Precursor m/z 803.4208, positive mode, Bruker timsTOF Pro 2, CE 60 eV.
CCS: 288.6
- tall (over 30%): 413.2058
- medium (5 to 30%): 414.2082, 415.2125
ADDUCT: [2M+Na]+
FORMULA: C21H30N2O5
FRAGMENTS: 413.2058 C21H30N2NaO5+
NAME: 2-[(3,5-dimethoxyphenyl)formamido]-3-methyl-N-{2-oxabicyclo[4.2.0]octan-7-yl}butanamide
SMILES: COc1cc(OC)cc(C(=O)NC(C(=O)NC2CC3OCCCC23)C(C)C)c1
